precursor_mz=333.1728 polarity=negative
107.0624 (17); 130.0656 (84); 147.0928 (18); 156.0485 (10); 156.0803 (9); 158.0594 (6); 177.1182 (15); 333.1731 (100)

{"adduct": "[M-H]-", "formula": "C20H22N4O", "groups": "amide; benzene ring; pyridine; indole; piperazine", "name": "2-methyl-3-[4-(4-methylpyridin-2-yl)piperazine-1-carbonyl]-1H-indole", "smiles": "Cc1ccnc(N2CCN(C(=O)c3c(C)[nH]c4ccccc34)CC2)c1", "instrument": "Bruker timsTOF Pro 2", "collision_energy": "40 eV", "ccs": "189.5"}
